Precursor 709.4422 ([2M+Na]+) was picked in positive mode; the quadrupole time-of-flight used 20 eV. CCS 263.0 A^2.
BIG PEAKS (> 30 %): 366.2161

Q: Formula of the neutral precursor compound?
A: C20H29N3O2
Q: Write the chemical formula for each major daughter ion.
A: 366.2161 C20H29N3NaO2+
